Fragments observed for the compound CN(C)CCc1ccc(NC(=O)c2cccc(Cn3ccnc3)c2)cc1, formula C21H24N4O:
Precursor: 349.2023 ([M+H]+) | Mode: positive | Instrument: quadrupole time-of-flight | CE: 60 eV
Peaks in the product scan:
#Mass	Relative [%]
91.0545	100
119.0494	77
130.0651	60
90.0467	48
221.0832	46
103.0547	44
185.0711	36
157.0764	28
220.0768	26
118.0421	26
193.0885	24
156.0685	21
89.0391	19
218.0970	18
234.0917	17
217.0891	17
235.0989	15
116.0500	15
104.0501	15
119.0251	14
Collision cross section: 179.0
